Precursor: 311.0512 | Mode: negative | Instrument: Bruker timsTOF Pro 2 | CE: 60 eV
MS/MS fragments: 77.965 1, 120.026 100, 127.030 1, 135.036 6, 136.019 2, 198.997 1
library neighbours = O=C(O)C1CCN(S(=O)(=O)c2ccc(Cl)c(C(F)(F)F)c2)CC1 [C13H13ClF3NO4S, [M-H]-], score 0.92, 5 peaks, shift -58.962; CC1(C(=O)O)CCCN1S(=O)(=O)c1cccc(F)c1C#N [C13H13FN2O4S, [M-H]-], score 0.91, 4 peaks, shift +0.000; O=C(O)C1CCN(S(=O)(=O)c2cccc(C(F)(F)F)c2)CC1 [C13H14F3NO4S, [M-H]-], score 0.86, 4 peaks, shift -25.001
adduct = [M-H]-
formula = C13H13FN2O4S
smiles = C(#N)c1cc(F)ccc1S(=O)(=O)N1CCC(C)(C(=O)O)C1
